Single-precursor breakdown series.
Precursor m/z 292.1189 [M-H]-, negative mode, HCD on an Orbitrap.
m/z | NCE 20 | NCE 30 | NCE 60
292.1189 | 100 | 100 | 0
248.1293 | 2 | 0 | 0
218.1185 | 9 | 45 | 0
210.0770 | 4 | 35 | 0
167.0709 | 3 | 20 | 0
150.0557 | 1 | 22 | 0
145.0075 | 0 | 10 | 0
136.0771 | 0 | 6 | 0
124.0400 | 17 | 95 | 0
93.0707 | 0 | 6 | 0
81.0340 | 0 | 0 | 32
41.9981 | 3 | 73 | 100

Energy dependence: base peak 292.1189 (C15H18NO5-) at low CE -> 41.9981 (CNO-) at high CE.
{"fragments": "218.1185 C13H16NO2-, 210.0770 C10H12NO4-, 167.0709 C9H11O3-, 150.0557 C8H8NO2-, 124.0400 C6H6NO2-, 81.0340 C5H5O-, 41.9981 CNO-", "formula": "C15H19NO5", "smiles": "Cc1coc(C(=O)NC2CCOC3(C2)CC(C(=O)O)C3)c1"}
